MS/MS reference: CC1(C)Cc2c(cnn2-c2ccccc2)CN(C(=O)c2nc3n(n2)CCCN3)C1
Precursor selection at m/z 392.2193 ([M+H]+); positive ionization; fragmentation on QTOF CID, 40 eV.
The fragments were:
130.0663 3 / 144.0815 15 / 151.0624 9 / 154.0661 9 / 156.0693 10 / 170.0846 2 / 171.0925 100 / 222.1354 2 / 225.1395 3
